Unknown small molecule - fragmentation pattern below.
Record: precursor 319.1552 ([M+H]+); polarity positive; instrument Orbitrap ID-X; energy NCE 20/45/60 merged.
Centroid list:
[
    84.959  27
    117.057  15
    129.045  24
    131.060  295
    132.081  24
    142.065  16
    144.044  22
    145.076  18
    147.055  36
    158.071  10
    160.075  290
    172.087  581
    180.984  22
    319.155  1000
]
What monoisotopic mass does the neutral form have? 318.1481. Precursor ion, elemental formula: C19H19N4O+. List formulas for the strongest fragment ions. 172.087 C10H10N3+; 160.075 C10H10NO+; 131.060 C8H7N2+. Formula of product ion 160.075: C10H10NO+. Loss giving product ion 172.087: C9H9NO. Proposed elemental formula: C19H18N4O. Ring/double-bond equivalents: 13. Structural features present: aniline nitrogen; benzene ring; pyridine; piperidine. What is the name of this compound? 11-(quinoxalin-2-yl)-7,11-diazatricyclo[7.3.1.0^{2,7}]trideca-2,4-dien-6-one. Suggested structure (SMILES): O=c1cccc2n1CC1CC2CN(c2cnc3ccccc3n2)C1.
